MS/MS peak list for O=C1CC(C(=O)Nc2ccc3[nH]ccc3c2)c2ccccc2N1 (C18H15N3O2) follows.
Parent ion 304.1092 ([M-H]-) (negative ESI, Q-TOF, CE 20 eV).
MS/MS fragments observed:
strong (>30%): 146.0612 [C9H8NO-] 157.0418 [C9H5N2O-] 304.1093 [C18H14N3O2-]
medium (5-30%): 144.0451 [C9H6NO-]
weak (<5%): 172.0387 [C10H6NO2-] 128.0508 [C9H6N-]
CCS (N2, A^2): 172.9
